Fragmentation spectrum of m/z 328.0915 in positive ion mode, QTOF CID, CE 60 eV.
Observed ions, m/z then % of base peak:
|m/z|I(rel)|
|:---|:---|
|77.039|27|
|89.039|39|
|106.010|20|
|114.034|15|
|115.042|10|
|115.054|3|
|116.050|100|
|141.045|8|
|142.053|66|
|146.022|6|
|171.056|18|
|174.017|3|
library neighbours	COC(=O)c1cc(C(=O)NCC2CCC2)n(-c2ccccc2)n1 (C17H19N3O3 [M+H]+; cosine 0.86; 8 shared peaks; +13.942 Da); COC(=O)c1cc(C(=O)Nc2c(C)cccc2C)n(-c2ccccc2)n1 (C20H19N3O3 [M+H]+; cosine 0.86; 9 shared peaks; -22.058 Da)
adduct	[M+H]+
neutral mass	327.0831
formula	C14H12F3N3O3
fragments	106.010 C3H2F2NO+; 77.039 C6H5+
smiles	COC(=O)c1cc(C(=O)NCC(F)(F)F)n(-c2ccccc2)n1
